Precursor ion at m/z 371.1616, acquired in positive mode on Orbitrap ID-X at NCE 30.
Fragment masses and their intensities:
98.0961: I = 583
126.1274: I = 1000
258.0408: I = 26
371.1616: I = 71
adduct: [M+H]+
formula: C21H26N2S2
smiles: CSc1ccc2c(c1)N(CCC1CCCCN1C)c1ccccc1S2
